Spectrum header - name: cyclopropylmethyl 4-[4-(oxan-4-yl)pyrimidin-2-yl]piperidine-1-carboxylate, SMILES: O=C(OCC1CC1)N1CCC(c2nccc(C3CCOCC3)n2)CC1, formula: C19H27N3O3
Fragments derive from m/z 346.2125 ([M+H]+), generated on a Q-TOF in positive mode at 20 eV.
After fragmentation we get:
mz,intensity,formula
231.1497,2,C14H19N2O+
246.1607,4,C14H20N3O+
248.1761,34,C14H22N3O+
274.1553,100,C15H20N3O2+
292.1658,6,C15H22N3O3+
302.2230,25,C18H28N3O+
346.2129,75,C19H28N3O3+
